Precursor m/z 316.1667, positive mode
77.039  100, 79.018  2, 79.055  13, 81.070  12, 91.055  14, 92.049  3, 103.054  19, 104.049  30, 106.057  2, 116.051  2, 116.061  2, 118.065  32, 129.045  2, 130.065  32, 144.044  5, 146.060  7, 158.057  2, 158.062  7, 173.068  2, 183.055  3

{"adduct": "[M+H]+", "candidate_formulas": "C11H27Cl2N5O (+0.5 ppm), C17H21N3O3 (+3.6 ppm), C9H25N5O5S (+5.7 ppm), C12H27F2N3S2 (-6.4 ppm); 33 CHNOPSFCl formulas within 10 ppm", "formula": "C17H21N3O3", "fragments": "158.062 C10H8NO+, 146.060 C9H8NO+, 130.065 C9H8N+, 118.065 C8H8N+, 104.049 C7H6N+, 81.070 C6H9+, 79.055 C6H7+, 77.039 C6H5+", "diagnostic_ions": "77.039 = phenyl", "rdbe": "9", "smiles": "c1c(-c2ccccc2)noc1CNC(=O)NC1CCC(O)CC1", "instrument": "Bruker timsTOF Pro 2", "collision_energy": "60 eV", "ccs": "182.8"}
